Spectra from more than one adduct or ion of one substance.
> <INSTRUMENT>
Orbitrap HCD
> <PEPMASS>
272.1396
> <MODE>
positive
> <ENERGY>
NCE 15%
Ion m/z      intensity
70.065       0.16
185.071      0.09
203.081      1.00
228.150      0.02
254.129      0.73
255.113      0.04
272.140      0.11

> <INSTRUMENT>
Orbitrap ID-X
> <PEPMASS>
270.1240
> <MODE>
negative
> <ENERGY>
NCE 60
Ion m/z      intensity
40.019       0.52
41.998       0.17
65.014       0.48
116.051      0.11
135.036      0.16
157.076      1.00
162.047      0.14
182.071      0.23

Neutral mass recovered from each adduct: 271.1323 from 272.1396 as [M+H]+, 271.1313 from 270.1240 as [M-H]-.
What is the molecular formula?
C15H17N3O2
Fragment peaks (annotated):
from the [M-H]- precursor, 182.071 C11H8N3-; 157.076 C10H9N2-; 65.014 C3HN2-; 41.998 CNO-; 40.019 C2H2N-
What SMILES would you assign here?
Cc1ccc(-c2cc(C(=O)NC3(CO)CC3)[nH]n2)cc1
